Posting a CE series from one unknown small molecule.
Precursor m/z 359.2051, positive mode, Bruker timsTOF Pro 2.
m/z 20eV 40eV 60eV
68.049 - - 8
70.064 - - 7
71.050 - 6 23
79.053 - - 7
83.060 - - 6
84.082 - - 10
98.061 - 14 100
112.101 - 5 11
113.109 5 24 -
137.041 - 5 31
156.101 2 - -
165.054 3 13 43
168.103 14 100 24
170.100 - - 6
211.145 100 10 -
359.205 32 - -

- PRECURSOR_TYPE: [M+Na]+
- For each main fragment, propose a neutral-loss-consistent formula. 168.103 C9H14NO2+; 113.109 C6H13N2+; 112.101 C6H12N2+; 98.061 C5H8NO+; 84.082 C5H10N+; 71.050 C4H7O+
- What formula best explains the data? C17H28N4O3
- Structure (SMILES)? O=C(C1CCCO1)N1CCCN(Cc2noc(C(C)(C)C)n2)CC1
